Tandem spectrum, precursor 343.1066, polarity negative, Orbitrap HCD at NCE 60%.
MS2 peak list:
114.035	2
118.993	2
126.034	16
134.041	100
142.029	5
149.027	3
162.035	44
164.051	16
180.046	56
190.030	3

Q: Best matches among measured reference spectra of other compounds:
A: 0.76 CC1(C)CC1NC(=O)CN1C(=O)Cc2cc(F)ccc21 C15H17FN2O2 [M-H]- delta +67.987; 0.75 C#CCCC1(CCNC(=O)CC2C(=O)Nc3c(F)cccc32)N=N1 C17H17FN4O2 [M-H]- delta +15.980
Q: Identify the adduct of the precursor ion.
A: [M-H]-
Q: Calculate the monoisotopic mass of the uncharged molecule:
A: 344.1148
Q: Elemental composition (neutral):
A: C16H16F4N2O2
Q: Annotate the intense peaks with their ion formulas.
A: 142.029 C9H4NO-, 134.041 C8H5FN-, 126.034 C9H4N-
Q: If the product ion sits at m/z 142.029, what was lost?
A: C7H11F4NO
Q: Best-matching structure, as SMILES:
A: O=C1Nc2ccc(F)cc2C1CC(=O)N1CCCC(C(F)(F)F)C1
